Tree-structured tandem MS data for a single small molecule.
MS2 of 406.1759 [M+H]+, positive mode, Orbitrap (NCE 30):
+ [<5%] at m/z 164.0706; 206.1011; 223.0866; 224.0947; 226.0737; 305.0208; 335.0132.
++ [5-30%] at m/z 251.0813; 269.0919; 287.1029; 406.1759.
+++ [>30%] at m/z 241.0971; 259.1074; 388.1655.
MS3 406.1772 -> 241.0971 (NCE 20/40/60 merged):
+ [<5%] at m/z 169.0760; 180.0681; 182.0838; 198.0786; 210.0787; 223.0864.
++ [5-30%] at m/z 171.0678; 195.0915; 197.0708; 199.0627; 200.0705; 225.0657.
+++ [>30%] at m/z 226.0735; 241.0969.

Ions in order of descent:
C23H24N3O4+ -(C9H11NO2)-> C14H13N2O2+
{"formula": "C23H23N3O4", "smiles": "COc1ccc(C)cc1NC(=O)c1ccc(C(=O)Nc2cc(C)ccc2OC)nc1", "name": "N,N'-bis(2-methoxy-5-methylphenyl)pyridine-2,5-dicarboxamide"}
